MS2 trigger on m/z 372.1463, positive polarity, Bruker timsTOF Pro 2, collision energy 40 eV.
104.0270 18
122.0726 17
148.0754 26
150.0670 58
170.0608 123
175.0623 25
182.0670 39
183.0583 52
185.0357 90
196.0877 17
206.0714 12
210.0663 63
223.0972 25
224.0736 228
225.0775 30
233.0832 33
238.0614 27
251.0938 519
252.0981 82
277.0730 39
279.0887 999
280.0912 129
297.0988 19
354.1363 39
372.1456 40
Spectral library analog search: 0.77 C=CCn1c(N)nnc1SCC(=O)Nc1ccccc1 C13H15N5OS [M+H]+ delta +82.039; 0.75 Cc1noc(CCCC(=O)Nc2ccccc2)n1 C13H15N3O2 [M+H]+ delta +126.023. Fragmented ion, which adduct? [M+H]+. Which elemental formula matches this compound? C21H17N5O2. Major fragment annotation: 354.1363 C21H16N5O+, 279.0887 C15H11N4O2+, 277.0730 C15H9N4O2+, 251.0938 C14H11N4O+, 224.0736 C14H10NO2+. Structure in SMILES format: Cc1nc2ccc(NC(=O)c3cccc(C(=O)Nc4ccccc4)c3)cn2n1. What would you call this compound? N1-{2-methyl-[1,2,4]triazolo[1,5-a]pyridin-6-yl}-N3-phenylbenzene-1,3-dicarboxamide.
